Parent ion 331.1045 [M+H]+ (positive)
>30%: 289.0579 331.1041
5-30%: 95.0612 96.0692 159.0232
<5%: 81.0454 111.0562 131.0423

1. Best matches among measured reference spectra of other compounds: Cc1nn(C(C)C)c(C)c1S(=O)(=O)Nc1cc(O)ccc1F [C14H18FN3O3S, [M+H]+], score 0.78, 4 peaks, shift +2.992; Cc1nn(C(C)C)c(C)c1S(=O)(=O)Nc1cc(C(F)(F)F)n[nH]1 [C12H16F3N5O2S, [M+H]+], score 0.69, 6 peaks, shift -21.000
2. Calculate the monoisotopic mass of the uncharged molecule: 330.0962
3. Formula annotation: C13H16F2N4O2S
4. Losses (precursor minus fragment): C3H6 (propene) to 289.0579
5. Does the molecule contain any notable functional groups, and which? sulfonamide, pyridine, pyrazole, aryl fluoride
6. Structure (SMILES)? Cc1nn(C(C)C)c(C)c1S(=O)(=O)Nc1cc(F)nc(F)c1
7. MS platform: Bruker timsTOF Pro 2
8. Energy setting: 20/40/60 eV combined
9. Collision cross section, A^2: 172.5
